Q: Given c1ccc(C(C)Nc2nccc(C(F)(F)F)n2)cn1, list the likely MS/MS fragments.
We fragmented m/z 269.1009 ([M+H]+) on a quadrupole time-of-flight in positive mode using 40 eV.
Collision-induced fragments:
77.0394 6
78.0346 7
79.0422 5
79.0553 5
80.0507 15
106.0657 100
117.0267 5
144.0376 15
147.0172 5
164.0437 7
188.0435 5
190.0598 17
252.0756 5
253.0715 5
254.0780 12
269.1013 4
